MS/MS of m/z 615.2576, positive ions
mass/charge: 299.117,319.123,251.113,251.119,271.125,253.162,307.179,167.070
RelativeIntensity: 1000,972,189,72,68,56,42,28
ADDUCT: [2M+Na]+
FORMULA: C15H18F2N2O2
GROUPS: amide, primary amine, benzene ring
SMILES: FC(F)Oc1ccc2c(c1)CCCC2NC(=O)C1(N)CC1
INSTRUMENT: Bruker timsTOF Pro 2
COLLISION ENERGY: 60 eV
CCS: 229.2
